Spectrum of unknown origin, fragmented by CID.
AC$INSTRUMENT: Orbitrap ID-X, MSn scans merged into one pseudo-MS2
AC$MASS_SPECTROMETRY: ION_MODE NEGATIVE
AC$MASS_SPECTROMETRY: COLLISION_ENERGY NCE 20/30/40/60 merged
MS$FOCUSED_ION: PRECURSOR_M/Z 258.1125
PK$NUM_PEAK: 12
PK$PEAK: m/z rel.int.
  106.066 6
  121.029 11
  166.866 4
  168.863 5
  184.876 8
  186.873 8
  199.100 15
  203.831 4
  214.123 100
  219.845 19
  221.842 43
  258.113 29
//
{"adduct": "[M-H]-", "neutral_mass": "259.1208", "precursor_ion": "C15H16NO3-", "fragments": "214.123 C14H16NO-, 199.100 C13H13NO-, 121.029 C7H5O2-, 106.066 C7H8N-", "formula": "C15H17NO3", "groups": "carboxylic acid, amide, benzene ring, piperidine, pyrrolidine", "smiles": "CC1(C)C2CN(C(=O)c3ccc(C(=O)O)cc3)CC21"}
